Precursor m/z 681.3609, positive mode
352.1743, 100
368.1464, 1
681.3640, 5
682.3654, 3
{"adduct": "[2M+Na]+", "formula": "C17H23N5O2", "fragments": "352.1743 C17H23N5NaO2+", "instrument": "Bruker timsTOF Pro 2", "collision_energy": "20 eV", "ccs": "265.4"}
